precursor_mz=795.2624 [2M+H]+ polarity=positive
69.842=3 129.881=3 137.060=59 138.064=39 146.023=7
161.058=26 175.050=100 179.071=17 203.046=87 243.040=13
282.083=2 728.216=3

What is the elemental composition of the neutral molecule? C20H19N3O6
Translate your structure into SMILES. N(C(=O)Cn1c(=O)[nH]c2ccccc2c1=O)C(CC(=O)O)c1cccc(OC)c1
Instrument: Bruker timsTOF Pro 2
Which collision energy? 60 eV
CCS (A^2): 280.5
